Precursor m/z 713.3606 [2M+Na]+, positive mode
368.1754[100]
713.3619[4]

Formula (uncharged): C19H24FN3O2
Instrument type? Bruker timsTOF Pro 2
Which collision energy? stepped 20/40/60 eV
Collision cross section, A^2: 258.3
